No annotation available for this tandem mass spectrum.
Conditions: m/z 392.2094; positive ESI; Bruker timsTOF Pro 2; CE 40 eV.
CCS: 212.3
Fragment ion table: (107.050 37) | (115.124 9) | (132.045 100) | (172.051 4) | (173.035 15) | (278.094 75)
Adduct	[M+H]+
Formula	C22H25N5O2
Smiles	CCN1CCN(Cc2ccc(NC(=O)c3cc(-c4cccnc4)on3)cc2)CC1
Name	N-{4-[(4-ethylpiperazin-1-yl)methyl]phenyl}-5-(pyridin-3-yl)-1,2-oxazole-3-carboxamide
